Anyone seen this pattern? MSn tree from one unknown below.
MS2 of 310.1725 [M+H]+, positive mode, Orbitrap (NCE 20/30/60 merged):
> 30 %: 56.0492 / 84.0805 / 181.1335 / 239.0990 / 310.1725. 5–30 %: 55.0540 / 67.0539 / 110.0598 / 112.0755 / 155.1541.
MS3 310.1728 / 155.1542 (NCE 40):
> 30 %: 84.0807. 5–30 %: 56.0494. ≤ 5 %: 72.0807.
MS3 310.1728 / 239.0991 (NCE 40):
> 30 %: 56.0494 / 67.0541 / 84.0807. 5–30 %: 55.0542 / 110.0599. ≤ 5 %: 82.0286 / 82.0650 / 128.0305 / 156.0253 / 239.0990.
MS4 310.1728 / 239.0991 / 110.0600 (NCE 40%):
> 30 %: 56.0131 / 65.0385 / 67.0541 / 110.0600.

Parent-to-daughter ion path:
C16H22F2N3O+, minus C7H3F2NO gives C9H19N2+
C16H22F2N3O+, minus C4H9N gives C12H13F2N2O+, minus C6H5F2N gives C6H8NO+
1. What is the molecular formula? C16H21F2N3O
2. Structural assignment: O=C(Nc1cc(F)ccc1F)N1CCCC(N2CCCC2)C1
